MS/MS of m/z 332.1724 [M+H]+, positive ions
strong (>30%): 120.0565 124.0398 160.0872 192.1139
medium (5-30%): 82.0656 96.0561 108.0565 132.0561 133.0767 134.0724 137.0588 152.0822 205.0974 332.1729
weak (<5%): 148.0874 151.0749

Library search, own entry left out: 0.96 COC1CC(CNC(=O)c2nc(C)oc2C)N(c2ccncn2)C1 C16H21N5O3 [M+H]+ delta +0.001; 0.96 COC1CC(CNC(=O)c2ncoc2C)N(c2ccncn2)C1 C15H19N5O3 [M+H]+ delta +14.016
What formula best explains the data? C16H21N5O3
Parent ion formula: C16H22N5O3+
Predicted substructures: amide; methoxy; pyrrolidine; pyrimidine
Any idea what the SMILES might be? CCc1ocnc1C(=O)NCC1CC(OC)CN1c1ccncn1
Can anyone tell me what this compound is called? 5-ethyl-N-{[(2R,4R)-4-methoxy-1-(pyrimidin-4-yl)pyrrolidin-2-yl]methyl}-1,3-oxazole-4-carboxamide
Which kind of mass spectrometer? Bruker timsTOF Pro 2
Which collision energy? 40 eV
CCS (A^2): 180.5
